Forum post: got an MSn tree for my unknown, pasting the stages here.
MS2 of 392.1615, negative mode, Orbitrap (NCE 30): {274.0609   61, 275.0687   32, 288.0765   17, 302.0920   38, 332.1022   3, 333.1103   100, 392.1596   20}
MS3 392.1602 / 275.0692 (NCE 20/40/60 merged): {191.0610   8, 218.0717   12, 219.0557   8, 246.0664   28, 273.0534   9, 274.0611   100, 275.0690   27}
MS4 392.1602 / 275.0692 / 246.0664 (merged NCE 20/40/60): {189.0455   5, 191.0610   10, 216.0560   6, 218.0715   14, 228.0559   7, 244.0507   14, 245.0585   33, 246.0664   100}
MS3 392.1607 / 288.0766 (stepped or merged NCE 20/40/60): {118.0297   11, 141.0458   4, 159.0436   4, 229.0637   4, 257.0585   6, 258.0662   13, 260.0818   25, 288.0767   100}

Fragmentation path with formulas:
C22H22N3O4-, minus C6H13O2 gives C16H9N3O2-, minus CHO gives C15H8N3O-
C22H22N3O4-, minus C5H12O2 gives C17H10N3O2-
- In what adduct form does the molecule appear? [M-H]-
- Neutral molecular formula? C22H23N3O4
- What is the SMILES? C#Cc1cccc(Nc2ncnc3cc(OCCOC)c(OCCOC)cc23)c1
- Putative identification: Erlotinib
